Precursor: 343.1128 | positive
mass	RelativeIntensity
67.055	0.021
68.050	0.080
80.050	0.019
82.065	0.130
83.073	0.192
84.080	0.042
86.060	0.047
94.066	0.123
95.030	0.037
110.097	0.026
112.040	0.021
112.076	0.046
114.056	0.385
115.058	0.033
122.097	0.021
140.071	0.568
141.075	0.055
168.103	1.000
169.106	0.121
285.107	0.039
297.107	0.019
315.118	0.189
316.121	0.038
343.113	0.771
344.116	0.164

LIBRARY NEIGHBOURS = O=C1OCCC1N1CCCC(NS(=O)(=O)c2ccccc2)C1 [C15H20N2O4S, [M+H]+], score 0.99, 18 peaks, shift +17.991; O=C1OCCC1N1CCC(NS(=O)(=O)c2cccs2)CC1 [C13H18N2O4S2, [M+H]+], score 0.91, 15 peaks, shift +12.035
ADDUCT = [M+H]+
NEUTRAL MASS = 342.1050
CANDIDATE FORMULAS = C15H19FN2O4S (+1.7 ppm), C13H21F2O6P (+3.3 ppm), C10H22N4O5S2 (+6.9 ppm), C14H22F3O2PS (+7.3 ppm); 86 CHNOPSFCl formulas within 10 ppm
FORMULA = C15H19FN2O4S
RDBE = 7
SMILES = N(C1CCCN(C2CCOC2=O)C1)S(=O)(=O)c1cccc(F)c1
NAME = 3-fluoro-N-[1-(2-oxooxolan-3-yl)piperidin-3-yl]benzene-1-sulfonamide
INSTRUMENT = Bruker timsTOF Pro 2
COLLISION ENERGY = stepped 20/40/60 eV
CCS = 174.4
